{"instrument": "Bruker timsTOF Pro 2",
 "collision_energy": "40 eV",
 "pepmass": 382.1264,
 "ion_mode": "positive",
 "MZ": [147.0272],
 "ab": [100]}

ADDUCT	[M+H]+
NEUTRAL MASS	381.1181
CANDIDATE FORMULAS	C12H26F2NO6PS (+1.2 ppm), C17H23N3O3S2 (+2.7 ppm), C12H25ClFNO9 (-2.8 ppm), C13H27F3NO2PS2 (+4.8 ppm), C17H15F4N5O (-5.6 ppm); 122 CHNOPSFCl formulas within 10 ppm
FORMULA	C17H23N3O3S2
FRAGMENTS	147.0272 C9H7S+
RDBE	8
SMILES	O=S(=O)(N1CCOCC1)N1CCN(Cc2cc3ccccc3s2)CC1
